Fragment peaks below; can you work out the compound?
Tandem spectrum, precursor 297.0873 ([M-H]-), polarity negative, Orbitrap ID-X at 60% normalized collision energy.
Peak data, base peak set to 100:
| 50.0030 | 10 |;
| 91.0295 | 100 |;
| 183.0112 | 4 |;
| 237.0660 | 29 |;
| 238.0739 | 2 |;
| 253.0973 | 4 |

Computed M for [M-H]-: 297.0873 + 1.0073 = 298.0946
For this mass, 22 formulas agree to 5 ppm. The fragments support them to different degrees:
C11H15ClN6O2 +0.3 ppm, 97%
C10H15N6O3P +0.8 ppm, 97%
C16H14N2O4 -2.6 ppm, 97%
C9H14N8O2S -4.9 ppm, 97%
Rather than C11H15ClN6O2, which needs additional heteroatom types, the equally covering C16H14N2O4 is selected (-2.6 ppm, RDBE 11).
How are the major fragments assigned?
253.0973 C15H13N2O2-, loss of carbon dioxide (CO2)
237.0660 C14H9N2O2-, loss of C2H4O2
Assign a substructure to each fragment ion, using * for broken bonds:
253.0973 *c1cc2c(=O)c3cc(C(C)C)ccc3oc2nc1N
The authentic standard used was amlexanox, C16H14N2O4, SMILES CC(C)c1ccc2oc3nc(N)c(C(=O)O)cc3c(=O)c2c1.
